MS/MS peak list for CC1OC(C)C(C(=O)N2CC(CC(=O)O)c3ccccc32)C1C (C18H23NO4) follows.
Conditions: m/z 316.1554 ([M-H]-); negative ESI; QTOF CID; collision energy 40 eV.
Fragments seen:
132.0822 [100] [C9H10N-]; 130.0667 [73] [C9H8N-]; 272.1654 [58] [C17H22NO2-]; 116.0504 [41] [C8H6N-]; 158.0609 [14] [C10H8NO-]; 155.1078 [13] [C9H15O2-]; 95.0502 [9] [C6H7O-]; 111.0814 [7] [C7H11O-]; 176.0720 [7] [C10H10NO2-]; 228.1399 [6] [C15H18NO-]; 144.0457 [4] [C9H6NO-]; 210.1295 [4] [C15H16N-]; 83.0495 [4] [C5H7O-]; 113.0608 [4] [C6H9O2-]; 128.0502 [3] [C9H6N-]
CCS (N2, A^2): 183.3
